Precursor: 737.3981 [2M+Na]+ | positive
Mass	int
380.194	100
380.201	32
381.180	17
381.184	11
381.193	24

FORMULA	C20H27N3O3
INSTRUMENT	Bruker timsTOF Pro 2
COLLISION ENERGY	40 eV
CCS	275.7
